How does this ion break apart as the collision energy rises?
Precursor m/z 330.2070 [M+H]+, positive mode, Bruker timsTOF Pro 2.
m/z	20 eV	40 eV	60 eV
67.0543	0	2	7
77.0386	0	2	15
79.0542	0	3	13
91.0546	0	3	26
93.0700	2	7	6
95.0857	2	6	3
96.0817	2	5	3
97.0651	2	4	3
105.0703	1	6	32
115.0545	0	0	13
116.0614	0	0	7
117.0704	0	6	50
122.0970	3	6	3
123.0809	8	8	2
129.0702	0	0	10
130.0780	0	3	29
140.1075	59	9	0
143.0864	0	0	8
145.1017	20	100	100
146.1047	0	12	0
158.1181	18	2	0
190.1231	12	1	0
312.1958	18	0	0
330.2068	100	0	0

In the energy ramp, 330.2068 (C20H28NO3+) starts as the base peak and 145.1017 (C11H13+) ends as it.
Fragments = 312.1958 C20H26NO2+, 190.1231 C12H16NO+, 158.1181 C8H16NO2+, 145.1017 C11H13+, 140.1075 C8H14NO+, 130.0780 C10H10+, 117.0704 C9H9+, 115.0545 C9H7+
Formula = C20H27NO3
Smiles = O=C(Cc1ccc2c(c1)CCCC2)NC1CC(O)C12CCOCC2
Name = N-[(1R,3R)-3-hydroxy-7-oxaspiro[3.5]nonan-1-yl]-2-(5,6,7,8-tetrahydronaphthalen-2-yl)acetamide
